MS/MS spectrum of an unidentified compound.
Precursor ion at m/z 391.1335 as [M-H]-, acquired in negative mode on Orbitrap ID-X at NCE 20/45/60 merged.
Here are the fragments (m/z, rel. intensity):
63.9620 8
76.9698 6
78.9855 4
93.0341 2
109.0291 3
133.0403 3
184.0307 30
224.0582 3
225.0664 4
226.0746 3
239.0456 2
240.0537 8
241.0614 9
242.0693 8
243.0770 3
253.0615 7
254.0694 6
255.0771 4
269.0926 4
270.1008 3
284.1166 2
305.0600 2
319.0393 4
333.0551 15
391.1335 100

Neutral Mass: 392.1406
Precursor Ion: C19H23N2O5S-
Fragments: 333.0551 C15H13N2O5S-; 319.0393 C14H11N2O5S-; 270.1008 C15H14N2O3-; 269.0926 C15H13N2O3-; 184.0307 C7H8N2O2S-; 78.9855 CH3O2S-; 76.9698 CHO2S-; 63.9620 O2S-
Formula: C19H24N2O5S
Rdbe: 9
Groups: amide, aniline nitrogen, sulfonamide, benzene ring
Smiles: CS(=O)(=O)Nc1cccc(NC(=O)c2ccc(OCCC)c(OCC)c2)c1
